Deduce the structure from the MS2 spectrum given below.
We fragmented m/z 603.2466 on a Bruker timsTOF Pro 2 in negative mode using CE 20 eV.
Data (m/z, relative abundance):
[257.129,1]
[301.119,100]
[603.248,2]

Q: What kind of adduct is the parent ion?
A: [2M-H]-
Q: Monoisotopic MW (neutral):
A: 302.1267
Q: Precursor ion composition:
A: C32H35N4O8-
Q: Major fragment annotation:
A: 301.119 C16H17N2O4-
Q: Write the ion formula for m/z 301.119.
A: C16H17N2O4-
Q: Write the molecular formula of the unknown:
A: C16H18N2O4
Q: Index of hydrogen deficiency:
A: 9
Q: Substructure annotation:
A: carboxylic acid; amide; benzene ring; indole; morpholine
Q: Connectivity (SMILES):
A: c1cccc2c(CC(=O)N3CCOC(CC(=O)O)C3)c[nH]c12
Q: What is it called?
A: 2-{4-[2-(1H-indol-3-yl)acetyl]morpholin-2-yl}acetic acid
